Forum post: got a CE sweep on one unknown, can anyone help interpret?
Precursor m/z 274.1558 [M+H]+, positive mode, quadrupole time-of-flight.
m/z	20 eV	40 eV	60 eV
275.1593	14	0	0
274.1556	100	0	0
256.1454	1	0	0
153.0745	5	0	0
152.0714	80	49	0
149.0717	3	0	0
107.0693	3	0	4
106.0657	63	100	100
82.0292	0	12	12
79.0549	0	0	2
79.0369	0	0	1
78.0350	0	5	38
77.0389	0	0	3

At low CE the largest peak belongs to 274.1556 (C15H20N3O2+); by high CE, 106.0657 (C7H8N+) is largest.
formula: C15H19N3O2
smiles: Cc1noc(C(C)C)c1C(=O)NCCc1ccccn1
name: 3-methyl-5-(propan-2-yl)-N-[2-(pyridin-2-yl)ethyl]-1,2-oxazole-4-carboxamide
